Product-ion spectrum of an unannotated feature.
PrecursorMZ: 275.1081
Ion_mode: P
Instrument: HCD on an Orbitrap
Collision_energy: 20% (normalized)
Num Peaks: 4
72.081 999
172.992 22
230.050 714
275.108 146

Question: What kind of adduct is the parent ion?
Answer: [M+H]+
Question: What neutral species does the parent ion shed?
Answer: C2H7N (dimethylamine or ethylamine) to 230.050
Question: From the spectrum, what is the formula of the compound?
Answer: C13H20Cl2N2
Question: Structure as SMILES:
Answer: CN(C)CCN(C)CCc1ccc(Cl)c(Cl)c1
